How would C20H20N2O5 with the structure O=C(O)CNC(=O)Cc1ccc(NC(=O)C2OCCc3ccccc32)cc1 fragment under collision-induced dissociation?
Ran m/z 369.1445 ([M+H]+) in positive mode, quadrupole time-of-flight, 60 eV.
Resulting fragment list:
{"mz": [91.056,103.055,105.070,133.065,202.078,220.113,229.088,233.081], "ab": [9,21,72,100,10,19,7,6]}
